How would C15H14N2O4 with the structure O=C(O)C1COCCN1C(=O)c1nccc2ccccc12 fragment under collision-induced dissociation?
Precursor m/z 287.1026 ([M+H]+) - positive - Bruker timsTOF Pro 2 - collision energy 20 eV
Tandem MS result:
287.104:999[C15H15N2O4+] 241.098:521[C14H13N2O2+] 128.050:465[C9H6N+] 156.045:280[C10H6NO+] 174.056:210 86.062:40[C4H8NO+] 146.061:28
Ion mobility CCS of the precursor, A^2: 160.7
